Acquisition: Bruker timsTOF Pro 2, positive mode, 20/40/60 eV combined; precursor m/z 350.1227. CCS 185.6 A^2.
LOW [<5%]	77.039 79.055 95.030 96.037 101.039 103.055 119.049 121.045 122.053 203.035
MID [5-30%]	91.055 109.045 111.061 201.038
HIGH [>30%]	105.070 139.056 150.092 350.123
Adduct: [M+H]+
Formula: C18H20FNO3S
Fragments: 201.038 C9H10FO2S+, 150.092 C9H12NO+, 109.045 C7H6F+, 105.070 C8H9+, 103.055 C8H7+, 91.055 C7H7+, 79.055 C6H7+, 77.039 C6H5+
Smiles: Cc1cccc(CC(=O)NC(C)c2ccc(S(C)(=O)=O)c(F)c2)c1
